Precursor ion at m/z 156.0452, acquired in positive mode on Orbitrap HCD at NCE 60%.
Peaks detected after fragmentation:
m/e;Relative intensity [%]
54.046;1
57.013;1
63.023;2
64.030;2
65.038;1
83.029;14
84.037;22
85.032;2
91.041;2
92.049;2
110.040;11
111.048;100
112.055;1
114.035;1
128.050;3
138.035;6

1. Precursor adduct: [M+H]+
2. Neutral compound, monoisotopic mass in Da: 155.0383
3. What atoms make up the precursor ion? C7H7FNO2+
4. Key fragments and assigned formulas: 138.035 C7H5FNO+, 111.048 C6H6FN+, 110.040 C6H5FN+
5. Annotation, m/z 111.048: C6H6FN+
6. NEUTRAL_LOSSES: H2O (water) to 138.035, CH2O2 (formic acid (or H2O + CO)) to 110.040
7. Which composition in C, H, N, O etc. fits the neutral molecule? C7H6FNO2
8. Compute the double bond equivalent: 5
9. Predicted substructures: carboxylic acid, pyridine, aryl fluoride
10. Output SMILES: O=C(O)Cc1cncc(F)c1
